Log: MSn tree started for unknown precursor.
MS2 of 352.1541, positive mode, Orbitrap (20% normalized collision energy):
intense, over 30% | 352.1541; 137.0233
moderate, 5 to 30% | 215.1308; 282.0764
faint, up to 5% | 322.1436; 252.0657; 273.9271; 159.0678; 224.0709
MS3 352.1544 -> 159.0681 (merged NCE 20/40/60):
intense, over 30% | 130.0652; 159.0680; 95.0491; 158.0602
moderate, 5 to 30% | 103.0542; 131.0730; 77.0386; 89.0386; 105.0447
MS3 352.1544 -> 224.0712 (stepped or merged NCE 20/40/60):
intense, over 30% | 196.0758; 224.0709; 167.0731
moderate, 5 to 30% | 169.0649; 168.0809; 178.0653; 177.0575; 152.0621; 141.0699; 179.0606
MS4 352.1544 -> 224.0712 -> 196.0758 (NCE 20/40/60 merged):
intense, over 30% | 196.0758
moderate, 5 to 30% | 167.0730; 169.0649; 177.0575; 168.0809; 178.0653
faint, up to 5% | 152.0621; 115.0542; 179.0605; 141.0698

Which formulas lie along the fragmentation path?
C21H22NO4+ -(C11H13O3)-> C10H9NO+
C21H22NO4+ -(C7H12O2)-> C14H10NO2+ -(CO)-> C13H10NO+
1. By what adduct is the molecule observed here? [M+H]+
2. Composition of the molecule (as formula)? C21H21NO4
3. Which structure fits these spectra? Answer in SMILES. CCCCCN1C(=O)C2(COc3cc4c(cc32)OCO4)c2ccccc21
